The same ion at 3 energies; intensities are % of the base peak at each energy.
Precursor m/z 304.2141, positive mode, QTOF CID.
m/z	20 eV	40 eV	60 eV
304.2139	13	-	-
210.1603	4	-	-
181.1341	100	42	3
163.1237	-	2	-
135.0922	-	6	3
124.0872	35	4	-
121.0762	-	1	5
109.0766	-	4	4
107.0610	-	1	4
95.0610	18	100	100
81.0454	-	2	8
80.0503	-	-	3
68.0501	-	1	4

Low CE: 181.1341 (C10H17N2O+) most intense. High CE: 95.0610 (C5H7N2+) most intense.
Fragmented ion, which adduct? [M+H]+. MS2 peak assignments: 181.1341 C10H17N2O+, 124.0872 C6H10N3+, 95.0610 C5H7N2+. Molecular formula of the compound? C16H25N5O. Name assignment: {[(2R,3S)-2-(1-ethyl-1H-pyrazol-5-yl)oxan-3-yl]methyl}[(4-methyl-1H-pyrazol-3-yl)methyl]amine. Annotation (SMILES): CCn1nccc1C1OCCCC1CNCc1n[nH]cc1C.
